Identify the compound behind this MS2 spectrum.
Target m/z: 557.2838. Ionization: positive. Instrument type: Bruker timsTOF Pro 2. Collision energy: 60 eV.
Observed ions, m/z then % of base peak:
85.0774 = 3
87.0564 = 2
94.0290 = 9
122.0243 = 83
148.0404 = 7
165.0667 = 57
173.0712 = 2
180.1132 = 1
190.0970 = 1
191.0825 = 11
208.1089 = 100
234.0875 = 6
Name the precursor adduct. [2M+H]+. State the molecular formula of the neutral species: C13H18N4O3. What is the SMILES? CCNC(=O)N1CCN(C(=O)c2cc[nH]c(=O)c2)CC1.
